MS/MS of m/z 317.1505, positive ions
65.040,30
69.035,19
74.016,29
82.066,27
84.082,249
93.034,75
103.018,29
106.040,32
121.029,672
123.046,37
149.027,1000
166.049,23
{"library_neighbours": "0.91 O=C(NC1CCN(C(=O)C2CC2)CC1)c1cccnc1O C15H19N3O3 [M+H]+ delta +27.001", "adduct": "[M+H]+", "formula": "C17H20N2O4", "fragments": "123.046 C7H7O2+, 121.029 C7H5O2+, 93.034 C6H5O+, 84.082 C5H10N+", "diagnostic_ions": "84.082 = tetrahydropyridinium (piperidine type)", "smiles": "O=C(O)c1ccc(C(=O)NC2CCN(C(=O)C3CC3)CC2)cc1", "instrument": "Bruker timsTOF Pro 2", "collision_energy": "60 eV", "ccs": "180.4"}
